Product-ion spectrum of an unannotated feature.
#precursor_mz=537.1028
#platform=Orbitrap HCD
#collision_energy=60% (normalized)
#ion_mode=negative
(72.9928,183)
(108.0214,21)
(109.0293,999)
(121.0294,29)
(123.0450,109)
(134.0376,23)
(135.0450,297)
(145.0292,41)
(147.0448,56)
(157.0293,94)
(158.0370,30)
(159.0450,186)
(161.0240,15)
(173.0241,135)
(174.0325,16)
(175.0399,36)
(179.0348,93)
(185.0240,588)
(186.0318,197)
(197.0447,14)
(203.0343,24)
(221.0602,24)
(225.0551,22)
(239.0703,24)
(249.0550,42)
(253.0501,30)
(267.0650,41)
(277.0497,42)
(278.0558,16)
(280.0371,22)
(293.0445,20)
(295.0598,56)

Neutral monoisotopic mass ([M-H]-): 537.1028 + 1.0073 = 538.1101 Da
We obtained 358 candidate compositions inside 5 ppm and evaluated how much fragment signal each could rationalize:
C21H23N4O11P 0.0 ppm, 100%
C26H17F3N4O6 +0.1 ppm, 100%
C27H22O12 -2.0 ppm, 100%
Candidate C27H22O12 preferred (-2.0 ppm, RDBE 17); candidates such as C21H23N4O11P achieve the same coverage only with more heteroatom kinds.
Identify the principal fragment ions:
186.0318 C11H6O3-, loss of C16H15O9
185.0240 C11H5O3-, loss of C16H16O9
173.0241 C10H5O3-, loss of C17H16O9
159.0450 C10H7O2-, loss of C17H14O10
135.0450 C8H7O2-, loss of C19H14O10
109.0293 C6H5O2-, loss of C21H16O10
72.9928 C2HO3-, loss of C25H20O9
Each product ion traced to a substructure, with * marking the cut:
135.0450 *C(*)Cc1ccc(O)c(O)c1
72.9928 *OC(*)C(=O)O
Which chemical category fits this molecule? Phenylpropanoids and polyketides > 2-arylbenzofuran flavonoids
Candidate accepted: c1(C2Oc3c(O)ccc(C=CC(=O)O)c3C2C(=O)OC(Cc2ccc(O)c(O)c2)C(=O)O)ccc(O)c(O)c1, C27H22O12.
